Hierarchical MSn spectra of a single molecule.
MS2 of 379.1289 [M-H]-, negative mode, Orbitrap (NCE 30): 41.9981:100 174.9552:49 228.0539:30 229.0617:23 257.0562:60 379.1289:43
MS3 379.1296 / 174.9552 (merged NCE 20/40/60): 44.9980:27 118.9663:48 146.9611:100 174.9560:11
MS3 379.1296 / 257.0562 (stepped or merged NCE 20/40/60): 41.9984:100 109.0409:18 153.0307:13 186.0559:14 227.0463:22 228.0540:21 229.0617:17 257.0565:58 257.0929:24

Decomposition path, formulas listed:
C21H19N2O5-, minus C8H10O gives C13H9N2O4-
Give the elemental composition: C21H20N2O5
What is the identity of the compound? 2-phenylethyl 4-(1,3-benzodioxol-5-yl)-6-methyl-2-oxo-1,2,3,4-tetrahydropyrimidine-5-carboxylate
Canonical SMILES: CC1=C(C(=O)OCCc2ccccc2)C(c2ccc3c(c2)OCO3)NC(=O)N1
